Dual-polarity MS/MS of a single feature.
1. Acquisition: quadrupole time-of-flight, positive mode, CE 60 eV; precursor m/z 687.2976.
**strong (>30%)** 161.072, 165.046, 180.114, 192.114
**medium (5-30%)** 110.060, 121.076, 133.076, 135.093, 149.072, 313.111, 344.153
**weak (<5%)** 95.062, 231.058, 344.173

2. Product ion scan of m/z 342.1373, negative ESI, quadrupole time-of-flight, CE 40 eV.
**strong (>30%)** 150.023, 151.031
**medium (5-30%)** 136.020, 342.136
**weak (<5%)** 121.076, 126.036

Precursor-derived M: 343.1452 from 687.2976 as [2M+H]+; 343.1446 from 342.1373 as [M-H]-.
Q: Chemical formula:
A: C17H18FN5O2
Q: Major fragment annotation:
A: from the [M-H]- precursor, 151.031 C7H4FN2O-
Q: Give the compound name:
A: (4S,5R)-4-{[(5-fluoro-1,3-benzoxazol-2-yl)amino]methyl}-1-methyl-5-(1-methyl-1H-pyrazol-4-yl)pyrrolidin-2-one
Q: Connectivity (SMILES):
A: CN1C(=O)CC(CNc2nc3cc(F)ccc3o2)C1c1cnn(C)c1
